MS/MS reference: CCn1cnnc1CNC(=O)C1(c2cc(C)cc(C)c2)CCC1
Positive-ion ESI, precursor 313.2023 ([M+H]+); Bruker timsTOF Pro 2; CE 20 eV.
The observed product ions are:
98.0716 | 3% "C4H8N3+"; 110.0714 | 2% "C5H8N3+"; 127.0982 | 67% "C5H11N4+"; 131.0860 | 9% "C10H11+"; 159.1173 | 80% "C12H15+"; 295.1924 | 3% "C18H23N4+"; 313.2029 | 100% "C18H25N4O+"
Ion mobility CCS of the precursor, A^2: 180.2
